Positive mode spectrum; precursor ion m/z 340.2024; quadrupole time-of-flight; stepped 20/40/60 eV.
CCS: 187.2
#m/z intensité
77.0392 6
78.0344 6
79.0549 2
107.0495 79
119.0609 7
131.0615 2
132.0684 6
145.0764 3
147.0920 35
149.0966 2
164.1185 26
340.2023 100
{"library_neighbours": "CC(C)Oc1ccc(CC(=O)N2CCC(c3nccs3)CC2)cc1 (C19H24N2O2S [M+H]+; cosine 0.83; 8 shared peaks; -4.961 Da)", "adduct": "[M+H]+", "neutral_mass": "339.1947", "candidate_formulas": "C20H25N3O2 (+1.3 ppm), C14H30ClN3O4 (+7.8 ppm), C13H30N3O5P (+8.3 ppm); 29 CHNOPSFCl formulas within 10 ppm", "formula": "C20H25N3O2", "fragments": "164.1185 C9H14N3+; 147.0920 C9H11N2+; 119.0609 C7H7N2+; 107.0495 C7H7O+; 77.0392 C6H5+", "diagnostic_ions": "107.0495 = hydroxybenzyl, 77.0392 = phenyl", "name": "2-[4-(propan-2-yloxy)phenyl]-N-[1-(pyridin-2-yl)pyrrolidin-3-yl]acetamide", "smiles": "CC(C)Oc1ccc(CC(=O)NC2CCN(c3ccccn3)C2)cc1"}
